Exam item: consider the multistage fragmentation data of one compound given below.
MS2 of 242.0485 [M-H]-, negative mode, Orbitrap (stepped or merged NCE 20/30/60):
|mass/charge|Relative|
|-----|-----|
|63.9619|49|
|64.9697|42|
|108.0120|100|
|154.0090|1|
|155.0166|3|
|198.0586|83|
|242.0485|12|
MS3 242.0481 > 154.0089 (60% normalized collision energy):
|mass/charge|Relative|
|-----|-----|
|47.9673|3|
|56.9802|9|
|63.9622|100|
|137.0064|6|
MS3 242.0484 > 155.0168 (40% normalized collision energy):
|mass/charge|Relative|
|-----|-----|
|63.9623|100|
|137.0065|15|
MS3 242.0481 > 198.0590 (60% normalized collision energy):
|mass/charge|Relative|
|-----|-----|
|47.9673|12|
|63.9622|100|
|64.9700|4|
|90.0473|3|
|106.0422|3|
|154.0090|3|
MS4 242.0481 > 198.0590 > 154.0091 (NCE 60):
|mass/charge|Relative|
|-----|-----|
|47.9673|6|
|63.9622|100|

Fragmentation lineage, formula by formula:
C10H12NO4S- -(C3H6NO2)-> C7H6O2S-
C10H12NO4S- -(C3H5NO2)-> C7H7O2S-
C10H12NO4S- -(CO2)-> C9H12NO2S- -(C2H6N)-> C7H6O2S-
Elemental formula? C10H13NO4S
Elucidated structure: Cc1ccc(S(=O)(=O)N(C)C)cc1C(=O)O
